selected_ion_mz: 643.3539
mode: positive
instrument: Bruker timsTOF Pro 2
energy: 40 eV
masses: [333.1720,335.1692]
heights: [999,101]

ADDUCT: [2M+Na]+
FORMULA: C15H26N4OS
FRAGMENTS: 333.1720 C15H26N4NaOS+
